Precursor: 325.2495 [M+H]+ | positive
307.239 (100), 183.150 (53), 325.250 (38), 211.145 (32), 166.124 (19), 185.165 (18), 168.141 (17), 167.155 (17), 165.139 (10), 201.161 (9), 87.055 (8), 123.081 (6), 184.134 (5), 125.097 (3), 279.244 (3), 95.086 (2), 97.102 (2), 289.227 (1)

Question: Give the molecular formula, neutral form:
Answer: C18H32N2O3
Question: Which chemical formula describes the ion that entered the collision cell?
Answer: C18H33N2O3+
Question: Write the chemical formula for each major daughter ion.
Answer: 307.239 C18H31N2O2+, 211.145 C11H19N2O2+, 185.165 C10H21N2O+, 183.150 C10H19N2O+, 168.141 C10H18NO+, 167.155 C10H19N2+, 166.124 C10H16NO+, 165.139 C10H17N2+
Question: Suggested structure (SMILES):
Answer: CC1CCC(O)(C(=O)NCCNC(=O)CC2CCCCC2)CC1
Question: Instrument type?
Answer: Bruker timsTOF Pro 2
Question: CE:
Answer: 20 eV
Question: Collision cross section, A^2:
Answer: 189.0
